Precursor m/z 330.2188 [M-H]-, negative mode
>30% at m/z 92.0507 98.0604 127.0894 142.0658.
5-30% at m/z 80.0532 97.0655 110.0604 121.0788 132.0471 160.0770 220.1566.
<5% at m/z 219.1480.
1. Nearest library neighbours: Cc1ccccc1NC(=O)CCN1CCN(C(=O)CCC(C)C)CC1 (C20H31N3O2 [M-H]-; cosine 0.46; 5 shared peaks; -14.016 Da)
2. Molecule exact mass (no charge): 331.2260
3. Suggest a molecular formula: C19H29N3O2
4. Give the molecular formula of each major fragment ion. 160.0770 C10H10NO-, 142.0658 C10H8N-, 132.0471 C8H6NO-, 127.0894 C6H11N2O-, 121.0788 C7H9N2-, 110.0604 C6H8NO-, 98.0604 C5H8NO-, 92.0507 C6H6N-
5. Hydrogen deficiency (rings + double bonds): 7
6. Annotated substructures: amide, tertiary amine, benzene ring, piperidine
7. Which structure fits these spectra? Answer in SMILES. CC(C)CCC(=O)Nc1ccccc1CN1CCCC(C(N)=O)C1
8. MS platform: Bruker timsTOF Pro 2
9. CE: 60 eV
10. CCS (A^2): 182.8
